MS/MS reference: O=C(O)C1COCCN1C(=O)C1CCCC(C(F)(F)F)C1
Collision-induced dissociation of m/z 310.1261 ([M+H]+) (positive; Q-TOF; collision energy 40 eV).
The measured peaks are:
  67.055, 4 C5H7+
  86.061, 72 C4H8NO+
  91.055, 8 C7H7+
  103.036, 5 C5H5F2+
  109.045, 17 C7H6F+
  111.061, 55 C7H8F+
  123.042, 4 C5H6F3+
  131.067, 100 C7H9F2+
  151.073, 18 C7H10F3+
CCS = 163.2
